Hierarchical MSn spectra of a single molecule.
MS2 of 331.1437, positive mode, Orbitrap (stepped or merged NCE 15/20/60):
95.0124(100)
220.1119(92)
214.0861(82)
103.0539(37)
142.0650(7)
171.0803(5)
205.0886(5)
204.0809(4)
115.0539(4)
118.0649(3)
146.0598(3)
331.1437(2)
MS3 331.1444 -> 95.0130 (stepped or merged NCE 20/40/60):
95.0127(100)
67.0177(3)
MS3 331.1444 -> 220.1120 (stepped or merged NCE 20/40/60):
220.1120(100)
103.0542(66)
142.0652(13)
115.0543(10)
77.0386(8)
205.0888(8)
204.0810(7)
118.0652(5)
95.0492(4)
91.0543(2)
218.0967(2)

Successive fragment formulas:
C21H19N2O2+ -(C16H16N2)-> C5H3O2+
C21H19N2O2+ -(C5H5NO2)-> C16H14N+
{"adduct": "[M+H]+", "formula": "C21H18N2O2", "smiles": "O=C(NCC(c1ccccc1)c1c[nH]c2ccccc12)c1ccco1"}
